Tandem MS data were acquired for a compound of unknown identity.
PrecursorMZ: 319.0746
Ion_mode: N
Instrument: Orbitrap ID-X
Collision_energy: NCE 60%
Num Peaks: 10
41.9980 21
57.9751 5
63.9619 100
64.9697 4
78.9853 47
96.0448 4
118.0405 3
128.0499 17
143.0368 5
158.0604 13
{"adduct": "[M-H]-", "formula": "C15H16N2O4S", "smiles": "COc1ccc2nccc(C(=O)NC3CCS(=O)(=O)C3)c2c1"}
